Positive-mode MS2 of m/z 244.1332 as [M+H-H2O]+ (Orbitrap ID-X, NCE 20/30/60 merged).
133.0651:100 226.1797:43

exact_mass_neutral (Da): 261.1365
What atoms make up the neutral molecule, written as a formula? C15H19NO3
Annotated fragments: 133.0651 C9H9O+
Q: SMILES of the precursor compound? c1(C)cc(C)cc(C(=O)N2CCCC(C(=O)O)C2)c1
